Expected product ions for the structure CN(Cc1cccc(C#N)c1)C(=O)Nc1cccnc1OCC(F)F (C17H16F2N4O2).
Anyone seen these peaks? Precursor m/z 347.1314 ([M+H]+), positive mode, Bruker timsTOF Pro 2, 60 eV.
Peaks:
```text
(80.0369, 6),
(81.0450, 13),
(89.0393, 15),
(91.0298, 43),
(92.0374, 34),
(108.0324, 9),
(109.0401, 14),
(116.0504, 50),
(119.0249, 60),
(136.0276, 100),
(137.0350, 62),
(201.0469, 10)
```
